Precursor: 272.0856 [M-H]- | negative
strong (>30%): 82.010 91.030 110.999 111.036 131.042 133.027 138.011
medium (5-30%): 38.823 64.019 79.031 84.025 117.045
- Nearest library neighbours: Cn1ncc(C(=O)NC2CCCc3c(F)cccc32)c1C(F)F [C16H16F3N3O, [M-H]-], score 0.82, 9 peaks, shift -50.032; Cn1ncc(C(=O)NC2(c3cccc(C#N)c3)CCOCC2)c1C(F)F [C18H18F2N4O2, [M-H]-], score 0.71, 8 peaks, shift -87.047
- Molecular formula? C11H13F2N3O3
- Major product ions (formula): 138.011 C5HFN3O-; 131.042 C5H5F2N2-; 111.036 C5H4FN2-
- Proposed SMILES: Cn1ncc(C(=O)NCC2(C(=O)O)CC2)c1C(F)F
- Instrument: Bruker timsTOF Pro 2
- Which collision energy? 60 eV
- Collision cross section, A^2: 161.1
